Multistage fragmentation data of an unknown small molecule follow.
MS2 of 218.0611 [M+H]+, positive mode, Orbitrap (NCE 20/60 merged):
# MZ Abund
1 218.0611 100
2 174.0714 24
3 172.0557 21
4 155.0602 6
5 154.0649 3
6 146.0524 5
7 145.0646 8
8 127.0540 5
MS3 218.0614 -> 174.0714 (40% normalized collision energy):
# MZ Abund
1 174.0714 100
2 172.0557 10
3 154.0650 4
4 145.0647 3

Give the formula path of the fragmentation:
C12H9FNO2+ -(CO2)-> C11H9FN+
Question: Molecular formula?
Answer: C12H8FNO2
Question: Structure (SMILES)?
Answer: O=C(O)c1ccc(-c2ccncc2)c(F)c1
